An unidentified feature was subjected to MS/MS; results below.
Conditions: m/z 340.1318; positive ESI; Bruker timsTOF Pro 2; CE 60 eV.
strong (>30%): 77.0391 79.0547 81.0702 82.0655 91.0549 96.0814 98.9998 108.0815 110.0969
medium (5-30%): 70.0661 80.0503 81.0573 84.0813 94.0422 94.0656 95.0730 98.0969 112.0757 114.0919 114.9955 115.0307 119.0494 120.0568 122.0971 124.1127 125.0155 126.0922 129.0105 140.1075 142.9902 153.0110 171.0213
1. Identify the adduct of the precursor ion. [M+H]+
2. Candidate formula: C17H22ClNO4
3. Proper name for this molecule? 3-chloro-4-[2-(2-cyclopropyl-2-methylmorpholin-4-yl)ethoxy]benzoic acid
4. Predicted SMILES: C1(C)(C2CC2)CN(CCOc2ccc(C(=O)O)cc2Cl)CCO1
